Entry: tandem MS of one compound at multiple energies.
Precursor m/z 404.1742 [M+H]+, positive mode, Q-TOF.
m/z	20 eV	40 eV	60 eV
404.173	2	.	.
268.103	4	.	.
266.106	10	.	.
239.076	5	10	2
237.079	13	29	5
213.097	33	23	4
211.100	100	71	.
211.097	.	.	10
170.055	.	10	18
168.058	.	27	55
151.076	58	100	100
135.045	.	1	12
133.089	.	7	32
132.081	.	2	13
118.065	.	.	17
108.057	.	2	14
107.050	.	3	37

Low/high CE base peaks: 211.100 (C11H16ClN2+) / 151.076 (C9H11O2+).
FORMULA: C21H26ClN3O3
SMILES: COc1ccc(CNC(=O)N2CCN(c3cc(Cl)ccc3C)CC2)cc1OC
